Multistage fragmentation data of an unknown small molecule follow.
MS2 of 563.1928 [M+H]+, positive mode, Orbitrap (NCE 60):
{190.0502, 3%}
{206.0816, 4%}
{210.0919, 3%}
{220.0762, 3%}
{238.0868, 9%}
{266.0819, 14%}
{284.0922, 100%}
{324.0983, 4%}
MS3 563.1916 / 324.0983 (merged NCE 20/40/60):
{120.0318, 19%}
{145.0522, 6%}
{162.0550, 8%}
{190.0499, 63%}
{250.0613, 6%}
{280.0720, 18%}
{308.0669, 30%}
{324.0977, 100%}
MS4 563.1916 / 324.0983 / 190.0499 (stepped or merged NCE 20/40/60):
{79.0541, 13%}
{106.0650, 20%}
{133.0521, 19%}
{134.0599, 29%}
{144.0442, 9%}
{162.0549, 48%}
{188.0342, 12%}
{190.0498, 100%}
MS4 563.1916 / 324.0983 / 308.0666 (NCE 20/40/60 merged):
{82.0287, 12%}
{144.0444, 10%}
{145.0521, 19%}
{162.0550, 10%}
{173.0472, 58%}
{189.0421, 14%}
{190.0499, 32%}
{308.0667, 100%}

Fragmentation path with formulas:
C32H27N4O6+, minus C15H13NO2 gives C17H14N3O4+, minus C7H6N2O gives C10H8NO3+
C32H27N4O6+, minus C15H13NO2 gives C17H14N3O4+, minus CH4 gives C16H10N3O4+
{"formula": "C32H26N4O6", "smiles": "COc1cc2nccc(Oc3ccc(NC(=O)c4cc5c(n(-c6ccccc6)c4=O)CCCC5=O)nc3)c2cc1OC"}
